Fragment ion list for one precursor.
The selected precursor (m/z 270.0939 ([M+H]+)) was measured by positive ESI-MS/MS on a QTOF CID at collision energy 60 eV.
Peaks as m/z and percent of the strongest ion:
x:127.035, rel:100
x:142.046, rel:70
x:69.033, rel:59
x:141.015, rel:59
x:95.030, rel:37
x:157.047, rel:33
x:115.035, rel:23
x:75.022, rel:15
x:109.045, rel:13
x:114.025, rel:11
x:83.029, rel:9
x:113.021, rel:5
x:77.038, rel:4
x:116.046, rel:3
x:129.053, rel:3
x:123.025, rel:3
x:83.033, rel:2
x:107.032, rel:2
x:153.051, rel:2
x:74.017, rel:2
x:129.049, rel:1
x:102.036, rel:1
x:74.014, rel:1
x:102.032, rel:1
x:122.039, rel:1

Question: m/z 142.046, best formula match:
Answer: C7H6F2N+
Question: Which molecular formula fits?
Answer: C13H13F2NO3
Question: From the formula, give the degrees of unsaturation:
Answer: 7
Question: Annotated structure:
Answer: COC(=O)C(NC(=O)C1CC1)c1cc(F)ccc1F
